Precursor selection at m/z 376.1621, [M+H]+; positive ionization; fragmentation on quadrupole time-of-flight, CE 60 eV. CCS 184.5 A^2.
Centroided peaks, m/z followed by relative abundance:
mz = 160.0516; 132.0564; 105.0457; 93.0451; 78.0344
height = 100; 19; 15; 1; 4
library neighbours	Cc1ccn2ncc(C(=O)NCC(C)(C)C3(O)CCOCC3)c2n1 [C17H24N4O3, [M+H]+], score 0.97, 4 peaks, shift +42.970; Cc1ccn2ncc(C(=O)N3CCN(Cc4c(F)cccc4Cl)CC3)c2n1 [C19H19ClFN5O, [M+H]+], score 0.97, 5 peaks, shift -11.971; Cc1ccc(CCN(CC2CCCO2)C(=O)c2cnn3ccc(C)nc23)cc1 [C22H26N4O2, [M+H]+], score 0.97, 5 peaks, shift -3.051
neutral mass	375.1543
formula	C17H21N5O5
precursor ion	C17H22N5O5+
fragments	160.0516 C8H6N3O+; 132.0564 C7H6N3+; 78.0344 C5H4N+
groups	carboxylic acid, amide, morpholine, pyrazole, pyrimidine
smiles	CC(=O)N(CC(=O)O)CC1CN(C(=O)c2cnn3ccc(C)nc23)CCO1
name	2-{N-[(4-{5-methylpyrazolo[1,5-a]pyrimidine-3-carbonyl}morpholin-2-yl)methyl]acetamido}acetic acid
